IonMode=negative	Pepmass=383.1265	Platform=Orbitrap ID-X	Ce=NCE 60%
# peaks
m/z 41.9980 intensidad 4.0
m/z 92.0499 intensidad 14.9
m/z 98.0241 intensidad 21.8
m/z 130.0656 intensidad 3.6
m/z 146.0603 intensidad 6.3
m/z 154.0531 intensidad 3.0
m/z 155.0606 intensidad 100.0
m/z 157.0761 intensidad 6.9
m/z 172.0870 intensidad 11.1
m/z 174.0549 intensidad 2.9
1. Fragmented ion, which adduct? [M+Cl]-
2. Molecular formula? C20H20N4O2
3. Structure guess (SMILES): Cc1[nH]c2ccccc2c1C=NNC(=O)CCC(=O)Nc1ccccc1
